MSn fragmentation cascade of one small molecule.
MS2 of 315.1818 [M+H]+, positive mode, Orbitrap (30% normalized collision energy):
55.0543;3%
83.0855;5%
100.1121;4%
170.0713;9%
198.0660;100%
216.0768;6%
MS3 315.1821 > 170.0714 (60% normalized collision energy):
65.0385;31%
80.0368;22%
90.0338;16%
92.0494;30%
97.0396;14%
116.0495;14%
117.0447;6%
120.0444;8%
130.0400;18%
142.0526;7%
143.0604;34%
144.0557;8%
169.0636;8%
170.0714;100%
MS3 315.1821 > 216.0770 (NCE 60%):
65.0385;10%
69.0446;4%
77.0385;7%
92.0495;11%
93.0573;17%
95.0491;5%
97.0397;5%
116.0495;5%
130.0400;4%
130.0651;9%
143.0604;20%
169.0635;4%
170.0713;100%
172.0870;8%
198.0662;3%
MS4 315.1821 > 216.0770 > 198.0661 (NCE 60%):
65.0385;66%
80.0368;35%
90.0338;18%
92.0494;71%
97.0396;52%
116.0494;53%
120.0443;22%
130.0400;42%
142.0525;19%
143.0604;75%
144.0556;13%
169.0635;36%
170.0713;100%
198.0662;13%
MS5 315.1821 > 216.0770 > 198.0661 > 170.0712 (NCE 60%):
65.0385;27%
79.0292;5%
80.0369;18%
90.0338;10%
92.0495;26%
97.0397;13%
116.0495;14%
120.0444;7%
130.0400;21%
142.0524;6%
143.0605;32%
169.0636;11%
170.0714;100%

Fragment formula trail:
C17H23N4O2+ -(C7H15NO2)-> C10H8N3+
Anyone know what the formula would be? C17H22N4O2. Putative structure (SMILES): CCC(C)C(CO)NC(=O)c1cccc(Nc2ncccn2)c1.
